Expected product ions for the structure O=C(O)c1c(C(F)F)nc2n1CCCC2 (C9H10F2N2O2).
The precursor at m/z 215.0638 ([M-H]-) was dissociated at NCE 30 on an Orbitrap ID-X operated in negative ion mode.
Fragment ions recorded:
131.062	7.2;
151.068	85.3;
169.059	100.0;
171.074	8.3
